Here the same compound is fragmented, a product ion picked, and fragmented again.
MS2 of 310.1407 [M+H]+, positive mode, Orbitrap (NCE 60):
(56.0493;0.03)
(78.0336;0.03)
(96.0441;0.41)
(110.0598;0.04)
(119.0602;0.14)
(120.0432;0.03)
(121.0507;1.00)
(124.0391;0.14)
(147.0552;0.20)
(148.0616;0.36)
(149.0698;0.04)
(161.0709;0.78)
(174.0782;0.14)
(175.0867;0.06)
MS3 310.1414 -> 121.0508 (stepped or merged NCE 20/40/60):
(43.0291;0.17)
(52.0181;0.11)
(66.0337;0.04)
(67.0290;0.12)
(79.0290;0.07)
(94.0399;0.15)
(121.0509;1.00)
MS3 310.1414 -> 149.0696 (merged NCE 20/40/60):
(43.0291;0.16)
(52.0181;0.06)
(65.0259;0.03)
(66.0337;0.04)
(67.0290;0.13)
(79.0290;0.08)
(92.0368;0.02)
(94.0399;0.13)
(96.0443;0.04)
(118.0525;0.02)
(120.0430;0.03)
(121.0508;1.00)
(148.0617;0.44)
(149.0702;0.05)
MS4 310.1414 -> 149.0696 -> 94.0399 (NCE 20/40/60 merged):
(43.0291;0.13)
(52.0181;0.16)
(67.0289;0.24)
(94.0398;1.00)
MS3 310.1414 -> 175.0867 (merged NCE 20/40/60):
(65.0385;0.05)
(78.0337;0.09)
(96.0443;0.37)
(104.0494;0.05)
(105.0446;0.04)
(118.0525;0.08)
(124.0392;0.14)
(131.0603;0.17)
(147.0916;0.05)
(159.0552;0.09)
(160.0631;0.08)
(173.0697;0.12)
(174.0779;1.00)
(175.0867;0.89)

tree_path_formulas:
C15H16N7O+ -(C10H11N3O)-> C5H5N4+
C15H16N7O+ -(C9H9N2O)-> C6H7N5+
C15H16N7O+ -(C5H5N5)-> C10H11N2O+
Composition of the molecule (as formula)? C15H15N7O
Top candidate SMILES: CN(C(=O)c1ccccn1)C1CN(c2ccc3nncn3n2)C1
